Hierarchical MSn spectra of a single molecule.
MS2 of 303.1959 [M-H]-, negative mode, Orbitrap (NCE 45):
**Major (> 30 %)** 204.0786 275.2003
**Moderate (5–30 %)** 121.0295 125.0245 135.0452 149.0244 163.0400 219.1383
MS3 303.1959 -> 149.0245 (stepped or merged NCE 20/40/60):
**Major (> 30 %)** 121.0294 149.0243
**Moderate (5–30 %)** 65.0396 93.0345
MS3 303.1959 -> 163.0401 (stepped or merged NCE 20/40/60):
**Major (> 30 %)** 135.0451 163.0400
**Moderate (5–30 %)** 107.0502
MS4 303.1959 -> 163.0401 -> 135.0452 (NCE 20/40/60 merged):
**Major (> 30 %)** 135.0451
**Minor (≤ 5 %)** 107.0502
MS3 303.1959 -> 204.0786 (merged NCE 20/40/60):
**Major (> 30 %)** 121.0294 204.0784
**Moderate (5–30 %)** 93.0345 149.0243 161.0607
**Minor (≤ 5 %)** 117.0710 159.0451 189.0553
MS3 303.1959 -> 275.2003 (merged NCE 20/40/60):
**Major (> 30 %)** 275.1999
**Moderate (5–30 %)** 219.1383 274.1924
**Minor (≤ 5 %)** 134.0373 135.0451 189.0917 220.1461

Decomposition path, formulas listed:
C19H27O3- -(C11H22)-> C8H5O3-
C19H27O3- -(C10H20)-> C9H7O3- -(CO)-> C8H7O2-
C19H27O3- -(C7H15)-> C12H12O3-
C19H27O3- -(CO)-> C18H27O2-
FORMULA	C19H28O3
SMILES	CCCCCCCc1c(O)cc(CC=C(C)C)c(O)c1C=O
NAME	Flavoglaucin
